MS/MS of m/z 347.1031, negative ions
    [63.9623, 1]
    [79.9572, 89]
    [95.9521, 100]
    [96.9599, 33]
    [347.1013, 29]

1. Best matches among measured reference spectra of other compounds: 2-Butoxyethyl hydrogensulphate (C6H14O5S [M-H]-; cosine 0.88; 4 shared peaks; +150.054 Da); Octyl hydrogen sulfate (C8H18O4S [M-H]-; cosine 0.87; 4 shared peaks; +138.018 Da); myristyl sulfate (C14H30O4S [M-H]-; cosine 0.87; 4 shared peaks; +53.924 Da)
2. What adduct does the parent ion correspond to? [M-H]-
3. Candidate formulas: C12H20N4O6S (+0.1 ppm), C11H24O10S (+3.9 ppm), C13H22ClN4O3P (-4.1 ppm), C14H22Cl2N4O2 (-4.6 ppm), C13H21N2O7P (+5.0 ppm); 49 CHNOPSFCl formulas within 5 ppm
4. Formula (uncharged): C12H20N4O6S
5. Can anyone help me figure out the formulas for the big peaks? 96.9599 HO4S-; 95.9521 O4S-; 79.9572 O3S-
6. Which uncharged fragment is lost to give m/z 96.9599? C12H18N4O2
7. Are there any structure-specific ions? 96.9599 = hydrogen sulfate; 79.9572 = SO3 radical anion
8. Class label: Carboxylic acids and derivatives
9. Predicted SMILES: O=C(NC1CCNCC1)C1CCC2CN1C(=O)N2OS(=O)(=O)O
10. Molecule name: Relebactam
11. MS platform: Orbitrap ID-X, MSn scans merged into one pseudo-MS2
12. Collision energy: NCE 20/40/45/60 merged
